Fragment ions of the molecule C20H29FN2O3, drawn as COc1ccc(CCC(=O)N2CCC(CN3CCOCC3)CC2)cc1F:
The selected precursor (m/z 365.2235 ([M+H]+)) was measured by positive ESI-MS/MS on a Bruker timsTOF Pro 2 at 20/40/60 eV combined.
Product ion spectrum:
| mz | abundance | assignment |
| ---: | ---: | ---: |
| 98.097 | 100 | C6H12N+ |
| 365.224 | 63 | C20H30FN2O3+ |
| 139.056 | 29 | C8H8FO+ |
| 278.155 | 7 | C16H21FNO2+ |
CCS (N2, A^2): 177.8
